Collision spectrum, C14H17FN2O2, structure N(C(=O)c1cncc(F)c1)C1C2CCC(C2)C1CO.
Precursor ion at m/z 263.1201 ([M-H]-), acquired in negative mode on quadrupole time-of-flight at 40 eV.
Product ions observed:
| m/z | rel. int. |
|---|---|
| 76.020 | 10 |
| 96.026 | 100 |
| 139.031 | 8 |
